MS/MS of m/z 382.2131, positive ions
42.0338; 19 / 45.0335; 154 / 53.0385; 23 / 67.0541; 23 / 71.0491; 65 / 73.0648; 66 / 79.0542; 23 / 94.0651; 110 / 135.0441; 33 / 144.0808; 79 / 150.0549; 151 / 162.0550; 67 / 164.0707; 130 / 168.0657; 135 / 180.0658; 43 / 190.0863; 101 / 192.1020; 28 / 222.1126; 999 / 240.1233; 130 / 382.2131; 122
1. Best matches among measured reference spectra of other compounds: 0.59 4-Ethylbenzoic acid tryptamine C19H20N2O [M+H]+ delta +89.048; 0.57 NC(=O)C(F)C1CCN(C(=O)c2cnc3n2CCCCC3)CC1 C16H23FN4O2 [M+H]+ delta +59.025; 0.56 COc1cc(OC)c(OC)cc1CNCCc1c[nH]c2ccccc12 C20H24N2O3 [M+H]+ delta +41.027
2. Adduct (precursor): [M+H]+
3. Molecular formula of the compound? C22H27N3O3
4. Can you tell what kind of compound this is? Indoles
5. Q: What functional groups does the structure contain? amide; methoxy; benzene ring; pyridine; indole
6. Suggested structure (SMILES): COCCCn1c(C)cc(C)c(C(=O)NCCc2c[nH]c3ccccc23)c1=O
7. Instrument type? Orbitrap ID-X, MSn scans merged into one pseudo-MS2
8. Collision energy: NCE 20/30/40/60 merged
